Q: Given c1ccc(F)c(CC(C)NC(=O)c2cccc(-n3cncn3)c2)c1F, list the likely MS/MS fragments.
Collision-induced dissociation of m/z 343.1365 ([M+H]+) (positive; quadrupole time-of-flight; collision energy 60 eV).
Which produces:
    Peak m/z      rel_int          Ion
--------------------------------------
      70.040            4      C2H4N3+
      76.031            5
      77.038            3        C6H5+
      90.034            2       C6H4N+
      91.041            6
      92.049            8       C6H6N+
      93.057            2
     117.045            4
     118.053            9
     119.060            7
     127.036           19      C7H5F2+
     144.056            4      C8H6N3+
     145.064          100      C10H9O+
     189.077            5     C9H9N4O+
     201.077            4    C10H9N4O+
CCS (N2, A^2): 189.6
